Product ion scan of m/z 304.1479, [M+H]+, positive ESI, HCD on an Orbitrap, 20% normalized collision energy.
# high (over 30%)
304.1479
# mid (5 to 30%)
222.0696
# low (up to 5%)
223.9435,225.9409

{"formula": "C16H21N3OS", "fragments": "222.0696 C10H12N3OS+", "rdbe": "8", "groups": "thiophene; pyrimidine", "smiles": "O=c1[nH]c(NC2CCCCC2)nc2sc3c(c12)CCCC3", "name": "2-(cyclohexylamino)-5,6,7,8-tetrahydro[1]benzothieno[2,3-d]pyrimidin-4(3H)-one"}
